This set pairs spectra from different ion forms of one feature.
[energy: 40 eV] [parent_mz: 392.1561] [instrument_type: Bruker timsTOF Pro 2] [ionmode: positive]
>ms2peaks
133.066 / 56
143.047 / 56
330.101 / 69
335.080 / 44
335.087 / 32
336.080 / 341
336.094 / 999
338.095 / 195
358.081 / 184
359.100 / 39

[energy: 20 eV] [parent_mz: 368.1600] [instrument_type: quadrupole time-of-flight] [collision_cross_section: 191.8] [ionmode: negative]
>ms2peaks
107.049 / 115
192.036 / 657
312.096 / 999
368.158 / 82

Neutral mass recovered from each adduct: 369.1669 from 392.1561 as [M+Na]+; 369.1673 from 368.1600 as [M-H]-.
- Neutral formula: C18H22F3N3O2
- Which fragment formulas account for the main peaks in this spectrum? from the [M-H]- precursor, 312.096 C14H13F3N3O2-; 107.049 C7H7O-
- Give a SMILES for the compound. Cc1ccc(CNC(=O)c2cnn(CC(F)(F)F)c2)c(OC(C)(C)C)c1
